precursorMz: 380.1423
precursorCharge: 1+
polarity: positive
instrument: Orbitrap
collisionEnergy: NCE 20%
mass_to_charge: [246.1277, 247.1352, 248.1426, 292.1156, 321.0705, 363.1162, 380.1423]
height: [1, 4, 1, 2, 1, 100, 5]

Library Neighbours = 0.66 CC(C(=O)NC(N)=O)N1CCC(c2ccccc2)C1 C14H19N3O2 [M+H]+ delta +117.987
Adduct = [M+H]+
Formula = C21H21N3O2S
Fragments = 363.1162 C21H19N2O2S+
Neutral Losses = H3N (ammonia) to 363.1162
Class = Piperidines / Phenylpiperidines
Smiles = NC1CCCN(c2c(C=C3SC(=O)NC3=O)cccc2-c2ccccc2)C1
